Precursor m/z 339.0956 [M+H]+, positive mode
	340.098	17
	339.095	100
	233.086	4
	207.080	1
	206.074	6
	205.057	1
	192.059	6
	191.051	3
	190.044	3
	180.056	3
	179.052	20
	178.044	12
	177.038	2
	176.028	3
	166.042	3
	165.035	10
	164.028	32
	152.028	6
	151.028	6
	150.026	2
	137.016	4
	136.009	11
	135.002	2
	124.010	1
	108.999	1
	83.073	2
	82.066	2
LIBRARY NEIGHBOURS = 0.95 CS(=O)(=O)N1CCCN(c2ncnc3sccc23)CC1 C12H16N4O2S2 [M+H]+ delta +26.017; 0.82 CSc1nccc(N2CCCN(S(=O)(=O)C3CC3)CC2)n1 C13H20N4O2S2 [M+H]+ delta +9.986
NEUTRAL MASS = 338.0871
CANDIDATE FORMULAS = C10H19Cl2F3N4O (-1.4 ppm), C14H18N4O2S2 (+3.6 ppm), C9H19ClN8S2 (+6.1 ppm), C10H18ClF3N2O5 (+8.0 ppm); 99 CHNOPSFCl formulas within 10 ppm
FORMULA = C14H18N4O2S2
PRECURSOR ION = C14H19N4O2S2+
FRAGMENTS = 233.086 C11H13N4S+, 206.074 C10H12N3S+, 192.059 C9H10N3S+, 178.044 C8H8N3S+, 176.028 C8H6N3S+, 164.028 C7H6N3S+, 152.028 C6H6N3S+, 136.009 C6H4N2S+
NAME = 1-(cyclopropanesulfonyl)-4-{thieno[2,3-d]pyrimidin-4-yl}-1,4-diazepane
SMILES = O=S(=O)(C1CC1)N1CCCN(c2ncnc3sccc23)CC1
INSTRUMENT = Bruker timsTOF Pro 2
COLLISION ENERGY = 20/40/60 eV combined
CCS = 169.4
